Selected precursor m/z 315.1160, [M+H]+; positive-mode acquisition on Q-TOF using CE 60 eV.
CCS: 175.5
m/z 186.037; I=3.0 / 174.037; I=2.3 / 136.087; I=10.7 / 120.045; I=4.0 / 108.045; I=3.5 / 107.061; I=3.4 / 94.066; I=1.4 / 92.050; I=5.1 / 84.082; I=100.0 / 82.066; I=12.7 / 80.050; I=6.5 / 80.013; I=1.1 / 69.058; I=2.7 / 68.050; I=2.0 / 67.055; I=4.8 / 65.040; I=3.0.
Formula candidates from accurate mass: C9H22N4O4S2 (+1.5 ppm), C17H15F5 (-2.1 ppm), C14H16F2N2O4 (+2.9 ppm), C16H23ClO2S (-6.4 ppm), C13H19F4O2P (+9.1 ppm); 52 CHNOPSFCl formulas within 10 ppm. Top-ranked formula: C14H16F2N2O4. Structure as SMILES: O=C(COC1CCNCC1)Nc1ccc2c(c1)OC(F)(F)O2.
